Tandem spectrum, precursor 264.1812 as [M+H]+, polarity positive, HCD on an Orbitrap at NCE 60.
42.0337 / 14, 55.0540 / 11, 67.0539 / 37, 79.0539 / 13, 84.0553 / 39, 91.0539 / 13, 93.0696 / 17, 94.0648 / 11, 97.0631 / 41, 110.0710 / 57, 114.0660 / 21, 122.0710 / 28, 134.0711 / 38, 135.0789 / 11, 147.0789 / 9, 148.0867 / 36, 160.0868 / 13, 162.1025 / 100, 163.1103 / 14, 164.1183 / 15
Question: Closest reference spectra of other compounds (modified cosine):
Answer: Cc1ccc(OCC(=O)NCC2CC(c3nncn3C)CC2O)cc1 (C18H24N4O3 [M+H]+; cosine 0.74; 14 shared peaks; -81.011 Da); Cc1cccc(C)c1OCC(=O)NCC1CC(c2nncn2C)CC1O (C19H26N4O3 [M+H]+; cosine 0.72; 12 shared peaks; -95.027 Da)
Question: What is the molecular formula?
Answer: C13H21N5O
Question: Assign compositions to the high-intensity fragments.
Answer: 162.1025 C9H12N3+, 134.0711 C7H8N3+, 110.0710 C5H8N3+, 97.0631 C4H7N3+, 84.0553 C3H6N3+
Question: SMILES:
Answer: CCNC(=O)N1CC(c2n[nH]c(C)n2)C(C2CC2)C1
